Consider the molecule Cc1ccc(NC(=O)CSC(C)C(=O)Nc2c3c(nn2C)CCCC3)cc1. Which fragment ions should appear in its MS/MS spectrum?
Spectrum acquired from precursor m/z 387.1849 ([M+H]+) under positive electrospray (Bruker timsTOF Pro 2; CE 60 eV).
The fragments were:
- INTENSE (30-100%): 108.0806,134.0972,135.0934,150.1036,152.1191,178.0987,178.1348
- MODERATE (5-30%): 91.0550,93.0580,110.0721,120.0817,121.0767,136.0513,136.0903,164.1192
Collision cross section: 195.2
